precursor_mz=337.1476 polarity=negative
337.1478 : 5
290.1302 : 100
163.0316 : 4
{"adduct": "[M-H]-", "neutral_mass": "338.1543", "formula": "C19H19FN4O", "smiles": "CC(C)(CNC(=O)c1ccc(-n2cnnc2)cc1)c1ccccc1F", "instrument": "Bruker timsTOF Pro 2", "collision_energy": "20 eV", "ccs": "188.1"}
